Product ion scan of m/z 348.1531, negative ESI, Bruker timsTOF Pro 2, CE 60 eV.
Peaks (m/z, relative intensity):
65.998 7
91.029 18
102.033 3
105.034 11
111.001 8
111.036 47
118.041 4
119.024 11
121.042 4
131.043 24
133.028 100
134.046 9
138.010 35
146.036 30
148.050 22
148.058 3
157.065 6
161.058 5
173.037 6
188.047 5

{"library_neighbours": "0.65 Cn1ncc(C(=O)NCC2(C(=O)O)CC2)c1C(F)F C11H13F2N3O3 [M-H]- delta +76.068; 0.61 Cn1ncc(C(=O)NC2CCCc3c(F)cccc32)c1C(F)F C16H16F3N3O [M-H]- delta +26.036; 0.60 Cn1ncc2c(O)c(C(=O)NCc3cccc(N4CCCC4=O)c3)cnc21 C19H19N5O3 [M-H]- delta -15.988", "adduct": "[M-H]-", "formula": "C18H21F2N3O2", "precursor_ion": "C18H20F2N3O2-", "fragments": "157.065 C11H9O-, 148.050 C7H6N3O-, 146.036 C7H4N3O-, 138.010 C5HFN3O-, 131.043 C5H5F2N2-, 119.024 C6H3N2O-, 111.036 C5H4FN2-, 91.029 C5H3N2-", "rdbe": "9", "smiles": "CCC1(CNC(=O)c2cnn(C)c2C(F)F)OCCc2ccccc21"}
